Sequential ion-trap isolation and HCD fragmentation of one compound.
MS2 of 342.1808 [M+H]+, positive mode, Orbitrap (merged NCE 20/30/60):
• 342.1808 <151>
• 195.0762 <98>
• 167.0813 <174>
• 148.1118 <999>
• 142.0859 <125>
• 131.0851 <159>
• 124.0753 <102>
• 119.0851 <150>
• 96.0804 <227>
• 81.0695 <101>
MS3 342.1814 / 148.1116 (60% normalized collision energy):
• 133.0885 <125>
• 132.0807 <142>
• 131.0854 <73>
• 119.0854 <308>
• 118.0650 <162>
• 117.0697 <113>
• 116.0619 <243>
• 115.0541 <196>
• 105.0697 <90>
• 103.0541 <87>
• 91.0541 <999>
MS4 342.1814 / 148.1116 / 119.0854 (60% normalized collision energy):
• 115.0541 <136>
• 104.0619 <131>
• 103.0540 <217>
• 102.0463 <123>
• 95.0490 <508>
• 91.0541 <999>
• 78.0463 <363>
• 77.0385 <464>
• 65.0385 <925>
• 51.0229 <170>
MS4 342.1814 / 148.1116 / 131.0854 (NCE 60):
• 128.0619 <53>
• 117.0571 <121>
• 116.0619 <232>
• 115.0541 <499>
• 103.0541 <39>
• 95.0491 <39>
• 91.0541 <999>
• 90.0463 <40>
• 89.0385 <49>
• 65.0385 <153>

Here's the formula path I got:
C19H24N3O3+, minus C9H10N2O3 gives C10H14N+, minus CH3N gives C9H11+
C19H24N3O3+, minus C9H10N2O3 gives C10H14N+, minus H3N gives C10H11+
Question: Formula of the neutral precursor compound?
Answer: C19H23N3O3
Question: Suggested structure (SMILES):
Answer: Cc1cccc2c1CCN(C(=O)C1CCC3(CC1)NC(=O)NC3=O)C2
